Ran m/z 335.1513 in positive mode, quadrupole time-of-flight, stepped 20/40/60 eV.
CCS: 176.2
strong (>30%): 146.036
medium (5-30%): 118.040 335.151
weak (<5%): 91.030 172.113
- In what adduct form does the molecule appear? [M+H]+
- Enter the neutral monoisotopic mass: 334.1430
- Formula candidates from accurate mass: C15H27Cl2F3 (-0.5 ppm), C19H18N4O2 (+3.1 ppm), C9H24FN4O6P (+6.8 ppm), C17H28Cl2O2 (-7.8 ppm); 55 CHNOPSFCl formulas within 10 ppm
- Elemental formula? C19H18N4O2
- Functional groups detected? amide; benzene ring; piperidine; pyrazole; pyrimidine
- Can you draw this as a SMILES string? O=C(c1cnn2cccnc12)N1CCCC2(C1)OCc1ccccc12
